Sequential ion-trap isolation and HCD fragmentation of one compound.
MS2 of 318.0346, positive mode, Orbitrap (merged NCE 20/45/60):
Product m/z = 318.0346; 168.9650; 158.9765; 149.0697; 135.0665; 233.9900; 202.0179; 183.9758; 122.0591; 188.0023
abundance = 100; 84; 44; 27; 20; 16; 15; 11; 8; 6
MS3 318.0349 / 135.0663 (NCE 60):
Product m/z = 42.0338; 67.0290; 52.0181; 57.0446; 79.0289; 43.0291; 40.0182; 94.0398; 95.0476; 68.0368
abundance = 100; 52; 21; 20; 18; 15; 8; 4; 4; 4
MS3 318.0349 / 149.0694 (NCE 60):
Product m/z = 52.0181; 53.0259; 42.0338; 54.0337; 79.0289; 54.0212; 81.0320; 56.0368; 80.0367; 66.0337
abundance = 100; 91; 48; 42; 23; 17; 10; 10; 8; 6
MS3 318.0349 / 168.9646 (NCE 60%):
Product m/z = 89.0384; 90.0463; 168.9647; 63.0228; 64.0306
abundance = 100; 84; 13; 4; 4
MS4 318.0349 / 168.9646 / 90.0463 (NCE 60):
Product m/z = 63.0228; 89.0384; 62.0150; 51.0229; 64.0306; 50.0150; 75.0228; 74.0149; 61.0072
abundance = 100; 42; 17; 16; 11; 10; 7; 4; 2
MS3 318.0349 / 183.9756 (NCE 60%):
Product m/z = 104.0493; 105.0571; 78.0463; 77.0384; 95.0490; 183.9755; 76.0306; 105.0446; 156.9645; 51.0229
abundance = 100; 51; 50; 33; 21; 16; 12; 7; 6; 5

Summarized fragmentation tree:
C13H13BrN5+, minus C7H6BrN gives C6H7N4+
C13H13BrN5+, minus C7H6Br gives C6H7N5+
C13H13BrN5+, minus C6H7N5 gives C7H6Br+, minus Br gives C7H6+
C13H13BrN5+, minus C6H6N4 gives C7H7BrN+
{"adduct": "[M+H]+", "formula": "C13H12BrN5", "smiles": "Cc1nnc2ccc(NCc3ccc(Br)cc3)nn12"}
